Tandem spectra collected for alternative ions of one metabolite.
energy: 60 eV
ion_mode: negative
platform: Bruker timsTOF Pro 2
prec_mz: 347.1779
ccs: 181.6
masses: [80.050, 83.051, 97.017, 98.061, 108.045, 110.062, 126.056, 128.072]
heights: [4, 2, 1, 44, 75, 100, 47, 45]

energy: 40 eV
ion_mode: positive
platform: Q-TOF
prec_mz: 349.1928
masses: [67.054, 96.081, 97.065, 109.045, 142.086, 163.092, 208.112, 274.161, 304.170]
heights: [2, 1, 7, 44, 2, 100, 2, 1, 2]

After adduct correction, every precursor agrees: 348.1852 from 347.1779 as [M-H]-, 348.1855 from 349.1928 as [M+H]+.
- Neutral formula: C19H25FN2O3
- Annotate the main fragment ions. from the [M-H]- precursor, 128.072 C6H10NO2-; 126.056 C6H8NO2-; 110.062 C6H8NO-; 108.045 C6H6NO-; 98.061 C5H8NO-
- Structure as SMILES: NC(=O)C1(CNC(=O)C2(c3ccc(F)cc3)CCCC2)CCOCC1
